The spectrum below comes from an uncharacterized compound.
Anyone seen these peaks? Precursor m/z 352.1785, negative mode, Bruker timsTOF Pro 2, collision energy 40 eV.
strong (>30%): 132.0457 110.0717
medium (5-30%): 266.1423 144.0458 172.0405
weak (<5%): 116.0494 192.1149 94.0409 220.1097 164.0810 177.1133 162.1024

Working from [M-H]-: M = 352.1785 + 1.0073 = 353.1858 Da.
Taking C19H23N5O2 from the 35 candidates at 10 ppm (+1.7 ppm error, RDBE 11).
Peak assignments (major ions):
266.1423 C15H16N5-, loss of C4H6O2
172.0405 C10H6NO2-, loss of C9H16N4
144.0458 C9H6NO-, loss of C10H16N4O
132.0457 C8H6NO-, loss of C11H16N4O
116.0494 C8H6N-, loss of C11H16N4O2
110.0717 C5H8N3-, loss of C14H14N2O2
Rough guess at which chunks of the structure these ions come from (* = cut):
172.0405 *C(=O)COc1ccc(CC#N)cc1
144.0458 *COc1ccc(CC#N)cc1
132.0457 *Oc1ccc(CC#N)cc1
116.0494 *c1ccc(CC#N)cc1
Hit: 2-[4-(cyanomethyl)phenoxy]-N-[2-(propan-2-yl)-5H,6H,7H,8H-[1,2,4]triazolo[1,5-a]pyridin-8-yl]acetamide, C19H23N5O2, c1cc(OCC(=O)NC2CCCn3nc(C(C)C)nc32)ccc1CC#N
